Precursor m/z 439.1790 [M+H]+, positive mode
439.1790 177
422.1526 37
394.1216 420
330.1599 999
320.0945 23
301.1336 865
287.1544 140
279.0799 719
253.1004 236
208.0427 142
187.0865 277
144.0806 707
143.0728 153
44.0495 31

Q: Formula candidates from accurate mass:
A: C23H26N4O3S (-1.9 ppm), C17H28ClF5N2O3 (+2.0 ppm), C14H28FN8O3PS (-2.2 ppm), C14H25F2N8O4P (+2.9 ppm); 101 CHNOPSFCl formulas within 5 ppm
Q: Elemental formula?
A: C23H26N4O3S
Q: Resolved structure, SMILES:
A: O=S(=O)(c1ccc2c(c1)cc(C(=O)NCCc1c[nH]c3ccccc13)n2CC)N(C)C
Q: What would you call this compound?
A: 5-(DIMETHYLSULFAMOYL)-1-ETHYL-N-[2-(1H-INDOL-3-YL)ETHYL]-1H-INDOLE-2-CARBOXAMIDE
Q: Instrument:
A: Orbitrap ID-X
Q: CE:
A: 20% (normalized)
